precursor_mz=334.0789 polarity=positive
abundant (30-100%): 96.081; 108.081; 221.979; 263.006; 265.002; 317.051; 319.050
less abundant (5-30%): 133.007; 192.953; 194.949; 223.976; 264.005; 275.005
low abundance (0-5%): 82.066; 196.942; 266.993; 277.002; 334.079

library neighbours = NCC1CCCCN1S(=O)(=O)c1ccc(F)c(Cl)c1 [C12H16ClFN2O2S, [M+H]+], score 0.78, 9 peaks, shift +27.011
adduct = [M+NH4]+
candidate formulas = C13H14ClFN2O2S (+0.7 ppm), C15H15Cl2FO2 (+5.6 ppm), C13H11ClF2N2O3 (+7.7 ppm); 81 CHNOPSFCl formulas within 10 ppm
formula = C13H14ClFN2O2S
precursor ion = C13H18ClFN3O2S+
neutral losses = H3N (ammonia from the adduct) to 317.051
smiles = N#CCCN(CC1CC1)S(=O)(=O)c1ccc(F)cc1Cl
instrument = Bruker timsTOF Pro 2
collision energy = 20 eV
ccs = 171.1
